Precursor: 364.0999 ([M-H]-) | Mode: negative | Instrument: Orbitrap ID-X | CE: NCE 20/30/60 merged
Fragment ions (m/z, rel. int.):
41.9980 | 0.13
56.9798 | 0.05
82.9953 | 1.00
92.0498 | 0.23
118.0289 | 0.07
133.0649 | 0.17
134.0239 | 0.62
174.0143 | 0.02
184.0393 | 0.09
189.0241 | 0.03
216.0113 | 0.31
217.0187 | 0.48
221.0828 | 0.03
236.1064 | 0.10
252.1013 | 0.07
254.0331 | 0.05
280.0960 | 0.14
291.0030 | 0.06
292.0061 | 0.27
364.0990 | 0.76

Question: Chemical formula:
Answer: C21H19NO3S
Question: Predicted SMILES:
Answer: Cc1ccc(C(=O)COc2cccc(NC(=O)c3cccs3)c2)cc1C
Question: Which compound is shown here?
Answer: N-[3-[2-(3,4-dimethylphenyl)-2-oxoethoxy]phenyl]thiophene-2-carboxamide
